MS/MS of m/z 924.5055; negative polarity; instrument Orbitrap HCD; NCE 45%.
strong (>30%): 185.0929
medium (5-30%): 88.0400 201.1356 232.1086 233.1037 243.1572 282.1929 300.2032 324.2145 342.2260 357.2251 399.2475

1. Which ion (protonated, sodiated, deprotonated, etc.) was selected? [M-H]-
2. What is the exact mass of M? 925.5134
3. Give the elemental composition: C43H67N13O10
4. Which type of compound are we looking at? Organic Polymers / Polypeptides
5. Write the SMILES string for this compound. N(C(=O)C1CCCN1C(=O)C(Cc1cnc[nH]1)NC(=O)C(NC(=O)C(Cc1ccc(O)cc1)NC(=O)C(NC(=O)C(CCCN=C(N)N)NC(=O)CNC)C(C)C)C(C)CC)C(C)C(=O)O
